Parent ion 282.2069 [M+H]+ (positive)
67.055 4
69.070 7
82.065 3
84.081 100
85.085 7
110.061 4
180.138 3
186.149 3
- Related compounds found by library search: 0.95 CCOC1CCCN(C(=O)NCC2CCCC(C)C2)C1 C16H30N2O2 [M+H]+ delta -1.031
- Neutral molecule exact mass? 281.1991
- What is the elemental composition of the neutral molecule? C16H27NO3
- Rings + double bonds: 4
- Structure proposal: C(OC1CCN(C(=O)CC2CCC2)CC1)C1CCOC1
- Any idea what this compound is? 2-cyclobutyl-1-{4-[(oxolan-3-yl)methoxy]piperidin-1-yl}ethan-1-one
- MS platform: Bruker timsTOF Pro 2
- CE: 40 eV
- Collision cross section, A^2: 164.6
